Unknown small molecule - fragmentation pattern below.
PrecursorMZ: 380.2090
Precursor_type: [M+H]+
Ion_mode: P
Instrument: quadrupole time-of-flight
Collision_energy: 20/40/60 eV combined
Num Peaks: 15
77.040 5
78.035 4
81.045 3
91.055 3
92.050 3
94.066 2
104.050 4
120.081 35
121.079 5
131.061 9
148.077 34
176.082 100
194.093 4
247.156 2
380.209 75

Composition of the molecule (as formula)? C21H25N5O2. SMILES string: CCN(C(=O)c1ccc(N2CCCC2)nn1)C1CCN(c2ccccc2)C1=O.
